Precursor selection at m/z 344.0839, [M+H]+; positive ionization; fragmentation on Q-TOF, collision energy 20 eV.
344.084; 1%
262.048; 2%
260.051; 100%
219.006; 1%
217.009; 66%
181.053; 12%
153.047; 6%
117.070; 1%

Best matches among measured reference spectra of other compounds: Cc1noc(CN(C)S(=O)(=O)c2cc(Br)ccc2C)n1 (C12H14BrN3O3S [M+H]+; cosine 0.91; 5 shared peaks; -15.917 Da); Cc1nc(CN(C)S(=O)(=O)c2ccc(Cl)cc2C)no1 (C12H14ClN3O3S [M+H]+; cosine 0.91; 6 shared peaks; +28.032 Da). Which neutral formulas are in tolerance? C14H18ClN3O3S (+2.6 ppm), C9H18ClF4N3O2S (+6.4 ppm), C13H7F2N9O (+7.2 ppm); 96 CHNOPSFCl formulas within 10 ppm. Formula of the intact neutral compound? C14H18ClN3O3S. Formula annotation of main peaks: 260.051 C11H15ClNO2S+, 217.009 C9H10ClO2S+, 153.047 C9H10Cl+. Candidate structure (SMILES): Cc1nc(CN(C)S(=O)(=O)c2cc(C(C)C)ccc2Cl)no1.
